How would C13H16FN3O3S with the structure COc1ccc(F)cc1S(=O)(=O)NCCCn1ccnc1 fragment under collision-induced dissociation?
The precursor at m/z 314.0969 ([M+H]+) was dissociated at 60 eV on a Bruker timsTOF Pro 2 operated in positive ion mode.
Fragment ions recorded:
68.0372(63) "C3H4N2+"
74.0157(63)
75.0233(160) "C6H3+"
77.0391(288) "C6H5+"
95.0299(1000) "C6H4F+"
97.0455(211) "C6H6F+"
110.0172(123)
113.0404(77) "C6H6FO+"
